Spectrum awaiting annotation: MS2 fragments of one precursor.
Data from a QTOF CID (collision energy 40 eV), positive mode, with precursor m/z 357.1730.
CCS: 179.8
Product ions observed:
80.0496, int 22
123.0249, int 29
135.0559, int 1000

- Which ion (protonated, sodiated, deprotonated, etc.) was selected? [M+H]+
- State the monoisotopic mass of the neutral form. 356.1649
- Which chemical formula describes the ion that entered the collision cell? C19H22FN4O2+
- Molecular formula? C19H21FN4O2
- Annotated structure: O=C(c1ccc(F)cc1)N1CCCN(C(=O)c2cnn3c2CCC3)CC1
- Title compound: 1-(4-fluorobenzoyl)-4-{4H,5H,6H-pyrrolo[1,2-b]pyrazole-3-carbonyl}-1,4-diazepane
